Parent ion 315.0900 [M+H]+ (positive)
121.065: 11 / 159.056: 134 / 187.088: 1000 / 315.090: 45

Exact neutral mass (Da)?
314.0822
What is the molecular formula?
C17H15ClN2O2
What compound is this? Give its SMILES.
c1ccc2c(=O)n(CCCOc3ccc(Cl)cc3)ncc2c1
Molecule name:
2-[3-(4-chlorophenoxy)propyl]-1,2-dihydrophthalazin-1-one
Instrument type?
Bruker timsTOF Pro 2
Energy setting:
20 eV
CCS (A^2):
170.8
